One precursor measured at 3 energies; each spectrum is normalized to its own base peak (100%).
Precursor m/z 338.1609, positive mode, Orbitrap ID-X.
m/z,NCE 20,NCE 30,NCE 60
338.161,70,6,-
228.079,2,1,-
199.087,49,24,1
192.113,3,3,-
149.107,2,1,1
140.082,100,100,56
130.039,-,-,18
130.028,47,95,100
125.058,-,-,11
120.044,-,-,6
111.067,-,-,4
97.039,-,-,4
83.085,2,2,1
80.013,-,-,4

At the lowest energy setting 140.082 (C6H10N3O+) is the base peak; at the highest, 130.028 (C8H4NO+) is.
Question: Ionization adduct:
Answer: [M+H]+
Question: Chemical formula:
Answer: C18H19N5O2
Question: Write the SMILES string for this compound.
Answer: CN(C)c1ccc(OC2CCN(C(=O)c3cccc(C#N)c3)C2)nn1
